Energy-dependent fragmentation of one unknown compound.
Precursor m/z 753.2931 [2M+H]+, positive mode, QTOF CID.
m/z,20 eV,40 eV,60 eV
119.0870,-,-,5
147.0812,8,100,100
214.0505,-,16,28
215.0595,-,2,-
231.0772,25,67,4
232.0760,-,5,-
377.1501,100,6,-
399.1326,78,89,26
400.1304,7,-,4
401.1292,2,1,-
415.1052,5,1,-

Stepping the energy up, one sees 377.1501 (C22H21N2O4+) lose its lead to 147.0812 (C10H11O+).
Question: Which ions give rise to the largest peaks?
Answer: 377.1501 C22H21N2O4+; 231.0772 C12H11N2O3+; 214.0505 C12H8NO3+; 147.0812 C10H11O+
Question: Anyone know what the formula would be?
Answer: C22H20N2O4
Question: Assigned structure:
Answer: Cc1cccc2c1OCCC2NC(=O)c1cccc(NC(=O)c2ccco2)c1
Question: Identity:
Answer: N-(3-{[(4S)-8-methyl-3,4-dihydro-2H-1-benzopyran-4-yl]carbamoyl}phenyl)furan-2-carboxamide
